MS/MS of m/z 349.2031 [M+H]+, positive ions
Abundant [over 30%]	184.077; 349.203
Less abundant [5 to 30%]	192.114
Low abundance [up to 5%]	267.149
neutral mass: 348.1950
candidate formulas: C13H26ClFN8 (+1.5 ppm), C21H24N4O (+2.3 ppm), C17H32O5S (-3.5 ppm); 33 CHNOPSFCl formulas within 10 ppm
formula: C21H24N4O
fragments: 192.114 C10H14N3O+; 184.077 C12H10NO+
smiles: Cc1cnn(C2CCCN(C(=O)c3cccn3Cc3ccccc3)C2)c1
instrument: Bruker timsTOF Pro 2
collision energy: 20 eV
ccs: 175.0
